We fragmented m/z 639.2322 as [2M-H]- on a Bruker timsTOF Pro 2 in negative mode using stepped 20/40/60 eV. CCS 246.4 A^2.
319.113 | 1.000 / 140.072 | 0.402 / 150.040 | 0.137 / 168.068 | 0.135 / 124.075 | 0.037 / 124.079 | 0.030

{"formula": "C16H20N2O3S", "fragments": "168.068 C8H10NO3-, 140.072 C7H10NO2-, 124.075 C7H10NO-", "rdbe": "8", "smiles": "O=C(O)C1CCCN(CC(=O)N2CCSc3ccccc32)C1", "name": "1-[2-(3,4-dihydro-2H-1,4-benzothiazin-4-yl)-2-oxoethyl]piperidine-3-carboxylic acid"}
